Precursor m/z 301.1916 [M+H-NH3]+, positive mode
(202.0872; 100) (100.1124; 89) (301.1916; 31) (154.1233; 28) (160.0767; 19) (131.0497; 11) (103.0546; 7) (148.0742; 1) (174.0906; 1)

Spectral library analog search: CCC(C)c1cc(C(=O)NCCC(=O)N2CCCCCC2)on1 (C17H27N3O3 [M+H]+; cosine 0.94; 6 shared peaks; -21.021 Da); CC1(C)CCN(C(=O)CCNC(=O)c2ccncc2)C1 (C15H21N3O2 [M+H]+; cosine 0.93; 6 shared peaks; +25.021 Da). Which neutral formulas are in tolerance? C11H27N9S (-0.4 ppm), C18H27N3O2 (+1.7 ppm), C16H32NO3P (-3.5 ppm), C13H27F4N3O (+5.8 ppm); 12 CHNOPSFCl formulas within 10 ppm. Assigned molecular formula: C18H27N3O2. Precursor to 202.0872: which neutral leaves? C6H13N. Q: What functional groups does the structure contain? amide; primary amine; benzene ring; piperidine. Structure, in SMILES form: N1(C(=O)CCNC(=O)C(C)(N)c2ccccc2)CCCC(C)C1. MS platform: Bruker timsTOF Pro 2. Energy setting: 20 eV. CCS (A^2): 177.0.
